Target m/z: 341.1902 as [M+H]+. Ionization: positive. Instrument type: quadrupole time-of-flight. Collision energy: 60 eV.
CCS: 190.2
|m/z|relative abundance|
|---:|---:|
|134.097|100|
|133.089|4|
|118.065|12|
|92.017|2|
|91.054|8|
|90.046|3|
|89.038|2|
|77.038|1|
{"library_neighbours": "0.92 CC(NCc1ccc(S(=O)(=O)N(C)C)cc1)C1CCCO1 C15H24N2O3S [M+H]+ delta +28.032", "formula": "C17H28N2O3S", "fragments": "134.097 C9H12N+, 133.089 C9H11N+, 91.054 C7H7+", "diagnostic_ions": "91.054 = benzyl/tropylium", "smiles": "CC(NCc1ccc(S(=O)(=O)N(C)C)cc1)C1(O)CCCCC1"}
